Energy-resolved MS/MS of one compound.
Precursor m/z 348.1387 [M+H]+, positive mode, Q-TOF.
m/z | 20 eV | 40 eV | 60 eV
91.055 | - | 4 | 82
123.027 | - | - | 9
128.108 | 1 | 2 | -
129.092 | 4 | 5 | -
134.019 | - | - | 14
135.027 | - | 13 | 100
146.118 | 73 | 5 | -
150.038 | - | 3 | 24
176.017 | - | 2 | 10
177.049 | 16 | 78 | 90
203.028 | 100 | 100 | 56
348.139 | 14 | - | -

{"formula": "C17H21N3O3S", "smiles": "O=C(NCC1(CO)CCOCC1)Nc1nc(-c2ccccc2)cs1", "name": "1-{[4-(hydroxymethyl)oxan-4-yl]methyl}-3-(4-phenyl-1,3-thiazol-2-yl)urea"}
